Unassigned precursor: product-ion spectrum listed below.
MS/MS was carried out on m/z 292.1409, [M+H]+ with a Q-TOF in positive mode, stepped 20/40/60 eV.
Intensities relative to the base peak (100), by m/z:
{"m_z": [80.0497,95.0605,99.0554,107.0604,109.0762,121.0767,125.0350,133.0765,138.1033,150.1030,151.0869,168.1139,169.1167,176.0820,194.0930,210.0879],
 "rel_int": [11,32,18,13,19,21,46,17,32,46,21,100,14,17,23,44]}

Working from [M+H]+: M = 292.1409 - 1.0073 = 291.1336 Da.
Accurate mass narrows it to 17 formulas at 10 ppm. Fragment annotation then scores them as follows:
C13H17N5O3 +1.7 ppm, 97%
C10H18FN5O4 -2.3 ppm, 76%
C11H22N3O4P -4.0 ppm, 76%
C8H18ClN9O +4.6 ppm, 90%
In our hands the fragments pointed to C13H17N5O3: +1.7 ppm, RDBE 8.
Fragment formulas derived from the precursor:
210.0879 C9H12N3O3+, loss of C4H6N2
194.0930 C9H12N3O2+, loss of C4H6N2O
168.1139 C8H14N3O+, loss of C5H4N2O2
151.0869 C8H11N2O+, loss of C5H7N3O2
150.1030 C8H12N3+, loss of C5H6N2O3
138.1033 C7H12N3+, loss of C6H6N2O3
125.0350 C5H5N2O2+, loss of C8H13N3O
121.0767 C7H9N2+, loss of C6H9N3O3
95.0605 C5H7N2+, loss of C8H11N3O3
Cleavage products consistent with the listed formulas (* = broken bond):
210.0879 *C1OCCC1NC(=O)Nc1cc(C)on1
194.0930 *C(=O)NC1CCOC1c1cnn(C)c1
168.1139 *NC1CCOC1c1cnn(C)c1
151.0869 *C1CCOC1c1cnn(C)c1
So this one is 3-(5-methyl-1,2-oxazol-3-yl)-1-[(2R,3S)-2-(1-methyl-1H-pyrazol-4-yl)oxolan-3-yl]urea, C13H17N5O3, with SMILES Cc1cc(NC(=O)NC2CCOC2c2cnn(C)c2)no1.
